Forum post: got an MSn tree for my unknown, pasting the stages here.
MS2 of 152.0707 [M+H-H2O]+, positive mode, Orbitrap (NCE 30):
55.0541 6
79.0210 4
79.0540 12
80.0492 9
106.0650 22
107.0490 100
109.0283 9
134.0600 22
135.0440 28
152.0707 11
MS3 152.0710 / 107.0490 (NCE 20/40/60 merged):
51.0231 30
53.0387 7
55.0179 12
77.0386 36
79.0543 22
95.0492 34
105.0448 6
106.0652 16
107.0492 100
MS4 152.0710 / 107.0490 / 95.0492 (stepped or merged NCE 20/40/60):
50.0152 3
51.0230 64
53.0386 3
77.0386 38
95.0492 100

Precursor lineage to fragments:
C8H10NO2+, minus CH3NO gives C7H7O+, minus C gives C6H7O+
- Give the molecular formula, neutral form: C8H11NO3
- What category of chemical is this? Benzenediols
- Biosynthetic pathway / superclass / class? Alkaloids > Tyrosine alkaloids
- Identify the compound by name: norepinephrine
- Structure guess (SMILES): NCC(O)c1ccc(O)c(O)c1
